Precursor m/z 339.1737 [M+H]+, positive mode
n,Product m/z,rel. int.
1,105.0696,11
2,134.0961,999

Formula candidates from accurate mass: C17H26N2O3S (0.0 ppm), C12H27ClN6OS (+2.6 ppm), C19H27ClO3 (+4.6 ppm); 22 CHNOPSFCl formulas within 5 ppm. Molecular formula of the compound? C17H26N2O3S. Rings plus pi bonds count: 6. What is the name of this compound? N-[2-(azepan-1-yl)-2-oxoethyl]-N-(2,3-dimethylphenyl)methanesulfonamide. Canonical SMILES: Cc1cccc(N(CC(=O)N2CCCCCC2)S(C)(=O)=O)c1C. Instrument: Orbitrap ID-X. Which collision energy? NCE 60%.
